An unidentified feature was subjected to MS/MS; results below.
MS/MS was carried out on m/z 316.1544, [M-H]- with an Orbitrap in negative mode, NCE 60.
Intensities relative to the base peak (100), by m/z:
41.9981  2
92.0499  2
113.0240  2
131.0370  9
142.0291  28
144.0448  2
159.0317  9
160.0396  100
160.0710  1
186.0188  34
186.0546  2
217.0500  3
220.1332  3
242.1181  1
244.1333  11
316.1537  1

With [M-H]- as the ion type, we get M = 316.1544 + 1.0073 = 317.1617.
Accurate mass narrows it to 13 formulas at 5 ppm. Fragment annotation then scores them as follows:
C13H24ClN5O2 -0.6 ppm, 26%
C8H21F2N7O4 -2.0 ppm, 26%
C18H23NO4 -3.3 ppm, 98%
Selected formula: C18H23NO4 (error -3.3 ppm, RDBE 8).
Subformula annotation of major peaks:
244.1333 C15H18NO2-, loss of C3H4O2
186.0188 C10H4NO3-, loss of C8H18O
160.0396 C9H6NO2-, loss of C9H16O2
142.0291 C9H4NO-, loss of C9H18O3
131.0370 C8H5NO-, loss of C10H17O3
All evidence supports C18H23NO4 with the connectivity CCCCCCn1c(=O)c(C(=O)OCC)c(O)c2ccccc21.
